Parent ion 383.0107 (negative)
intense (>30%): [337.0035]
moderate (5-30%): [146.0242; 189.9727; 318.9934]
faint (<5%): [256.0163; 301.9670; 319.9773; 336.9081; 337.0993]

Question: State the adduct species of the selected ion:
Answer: [M+HCOO]-
Question: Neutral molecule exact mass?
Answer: 338.0128
Question: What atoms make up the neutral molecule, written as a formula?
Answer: C14H11ClN2O4S
Question: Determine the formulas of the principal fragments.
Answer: 318.9934 C14H8ClN2O3S-; 189.9727 C6H5ClNO2S-; 146.0242 C8H4NO2-
Question: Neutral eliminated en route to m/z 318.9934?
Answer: CH4O3
Question: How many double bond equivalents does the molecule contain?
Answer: 10
Question: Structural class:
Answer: Organoheterocyclic compounds > Isoindoles and derivatives > Isoindolines
Question: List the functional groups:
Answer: lactam; alcohol; sulfonamide; benzene ring; aryl chloride
Question: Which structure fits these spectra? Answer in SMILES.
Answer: NS(=O)(=O)c1cc(C2(O)NC(=O)c3ccccc32)ccc1Cl
Question: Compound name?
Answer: chlorthalidone
Question: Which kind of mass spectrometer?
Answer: Orbitrap ID-X
Question: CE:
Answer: NCE 20%
